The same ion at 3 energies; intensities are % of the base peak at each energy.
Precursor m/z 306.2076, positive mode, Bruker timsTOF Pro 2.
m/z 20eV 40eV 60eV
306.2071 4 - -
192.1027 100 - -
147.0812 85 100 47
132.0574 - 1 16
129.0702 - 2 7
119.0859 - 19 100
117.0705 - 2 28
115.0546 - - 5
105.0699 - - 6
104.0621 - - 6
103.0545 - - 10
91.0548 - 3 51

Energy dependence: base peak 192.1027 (C11H14NO2+) at low CE -> 119.0859 (C9H11+) at high CE.
Adduct	[M+H]+
Fragments	192.1027 C11H14NO2+, 147.0812 C10H11O+, 132.0574 C9H8O+, 119.0859 C9H11+, 117.0705 C9H9+, 91.0548 C7H7+
Formula	C18H27NO3
Smiles	Cc1ccc2c(c1)CCC(C(=O)NC(C)(C)C(C)(C)CO)O2
Name	N-(4-hydroxy-2,3,3-trimethylbutan-2-yl)-6-methyl-3,4-dihydro-2H-1-benzopyran-2-carboxamide
